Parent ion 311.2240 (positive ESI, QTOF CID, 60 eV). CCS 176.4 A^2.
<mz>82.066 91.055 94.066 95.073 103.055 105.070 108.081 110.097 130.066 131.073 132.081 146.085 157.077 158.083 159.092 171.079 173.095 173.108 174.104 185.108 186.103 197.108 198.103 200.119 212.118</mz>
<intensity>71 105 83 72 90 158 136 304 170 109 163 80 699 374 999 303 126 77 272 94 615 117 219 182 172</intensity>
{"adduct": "[M+H]+", "formula": "C19H26N4", "smiles": "Cc1cc2ncnc(N3CCCC4CN(C)CCC43)c2cc1C"}
